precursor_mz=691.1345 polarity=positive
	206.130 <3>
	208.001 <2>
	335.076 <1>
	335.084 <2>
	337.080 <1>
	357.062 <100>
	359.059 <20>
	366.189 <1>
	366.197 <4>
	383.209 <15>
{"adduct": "[2M+Na]+", "formula": "C16H15ClN2O4", "instrument": "Bruker timsTOF Pro 2", "collision_energy": "stepped 20/40/60 eV", "ccs": "247.7"}
